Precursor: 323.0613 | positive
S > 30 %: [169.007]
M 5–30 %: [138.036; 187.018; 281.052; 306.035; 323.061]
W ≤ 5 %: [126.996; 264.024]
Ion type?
[M+H]+
Formula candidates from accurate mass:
C13H8F6N2O (-0.2 ppm), C13H11FN4O3S (+1.3 ppm), C12H18O6S2 (-1.4 ppm); 97 CHNOPSFCl formulas within 10 ppm
Give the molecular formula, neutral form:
C13H11FN4O3S
Top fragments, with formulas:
306.035 C13H9FN3O3S+, 281.052 C11H10FN4O2S+, 169.007 C6H5N2O2S+, 138.036 C7H5FNO+, 126.996 C4H3N2OS+
Which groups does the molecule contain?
amide; benzene ring; thiazole; aryl fluoride
Candidate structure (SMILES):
C(=O)(Nc1ccc(F)c(C(N)=O)c1)c1csc(NC(C)=O)n1
What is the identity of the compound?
N-(3-carbamoyl-4-fluorophenyl)-2-acetamido-1,3-thiazole-4-carboxamide
Instrument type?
Bruker timsTOF Pro 2
Energy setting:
20 eV
Collision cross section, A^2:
181.8
